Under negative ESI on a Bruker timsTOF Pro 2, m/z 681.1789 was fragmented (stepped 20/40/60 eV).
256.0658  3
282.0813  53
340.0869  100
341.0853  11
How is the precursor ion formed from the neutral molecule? [2M-H]-. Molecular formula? C15H19NO6S. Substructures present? carboxylic acid; amide; sulfone; benzene ring. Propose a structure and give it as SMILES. O=C(c1cccc(OCC(=O)O)c1)N1CCS(=O)(=O)CC(C)C1.
